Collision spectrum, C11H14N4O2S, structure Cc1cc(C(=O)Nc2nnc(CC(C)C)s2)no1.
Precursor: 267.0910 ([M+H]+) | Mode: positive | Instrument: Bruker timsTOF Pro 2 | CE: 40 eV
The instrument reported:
TALL, above 30% of base peak at m/z 184.0546 [C7H10N3OS+] 142.0078 [C4H4N3OS+].
MEDIUM, 5-30% at m/z 141.0489 [C6H9N2S+] 84.0811 74.0061.
SHORT, below 5% at m/z 186.0508 110.0243 [C5H4NO2+] 100.9810.
